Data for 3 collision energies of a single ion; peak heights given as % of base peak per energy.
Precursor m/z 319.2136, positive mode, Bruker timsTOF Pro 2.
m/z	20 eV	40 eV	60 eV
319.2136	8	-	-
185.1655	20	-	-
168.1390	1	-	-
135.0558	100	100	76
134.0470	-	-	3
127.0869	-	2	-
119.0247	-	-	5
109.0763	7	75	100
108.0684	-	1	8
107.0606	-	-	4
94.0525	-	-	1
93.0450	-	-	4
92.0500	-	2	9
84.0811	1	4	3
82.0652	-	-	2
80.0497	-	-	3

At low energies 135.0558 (C7H7N2O+) dominates the spectrum; 109.0763 (C6H9N2+) does so at high energies.
{"adduct": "[M+H]+", "fragments": "185.1655 C10H21N2O+, 135.0558 C7H7N2O+, 109.0763 C6H9N2+", "formula": "C17H26N4O2", "name": "3-[1-(3-methylbutanoyl)piperidin-4-yl]-1-(2-methylpyridin-4-yl)urea", "smiles": "c1cc(NC(=O)NC2CCN(C(=O)CC(C)C)CC2)cc(C)n1"}
